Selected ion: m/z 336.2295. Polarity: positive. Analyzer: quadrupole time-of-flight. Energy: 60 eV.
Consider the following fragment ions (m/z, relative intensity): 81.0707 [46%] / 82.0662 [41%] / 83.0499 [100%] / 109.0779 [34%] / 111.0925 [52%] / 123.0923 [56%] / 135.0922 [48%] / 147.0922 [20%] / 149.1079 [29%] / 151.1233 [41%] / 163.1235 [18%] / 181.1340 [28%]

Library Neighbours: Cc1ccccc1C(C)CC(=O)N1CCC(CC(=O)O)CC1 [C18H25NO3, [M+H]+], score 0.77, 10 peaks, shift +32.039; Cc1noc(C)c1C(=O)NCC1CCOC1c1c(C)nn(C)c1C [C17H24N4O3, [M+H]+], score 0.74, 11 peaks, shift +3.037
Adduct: [M+H]+
Candidate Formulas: C11H29N9OS (+1.9 ppm), C18H29N3O3 (+4.0 ppm), C13H30ClN7O (+6.5 ppm), C11H26FN9O2 (+8.6 ppm); 16 CHNOPSFCl formulas within 10 ppm
Formula: C18H29N3O3
Smiles: Cc1nn(C)c(C)c1C1OCCC1CNC(=O)C1(O)CCCCC1
